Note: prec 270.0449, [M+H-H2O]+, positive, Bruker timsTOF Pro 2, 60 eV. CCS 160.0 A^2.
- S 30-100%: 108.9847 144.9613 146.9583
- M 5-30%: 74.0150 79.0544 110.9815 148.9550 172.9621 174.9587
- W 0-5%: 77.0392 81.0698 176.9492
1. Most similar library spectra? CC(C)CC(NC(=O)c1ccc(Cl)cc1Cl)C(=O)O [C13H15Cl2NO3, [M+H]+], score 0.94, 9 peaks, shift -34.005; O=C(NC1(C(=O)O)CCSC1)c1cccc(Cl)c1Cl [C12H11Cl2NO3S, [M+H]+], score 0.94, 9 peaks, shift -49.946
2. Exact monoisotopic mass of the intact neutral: 287.0480
3. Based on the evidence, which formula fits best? C13H15Cl2NO2
4. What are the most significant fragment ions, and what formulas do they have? 144.9613 C6H3Cl2+; 108.9847 C6H2Cl+; 74.0150 C6H2+
5. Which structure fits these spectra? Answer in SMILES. CC1(O)CCN(C(=O)c2cc(Cl)cc(Cl)c2)CC1
6. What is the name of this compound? 1-(3,5-dichlorobenzoyl)-4-methylpiperidin-4-ol
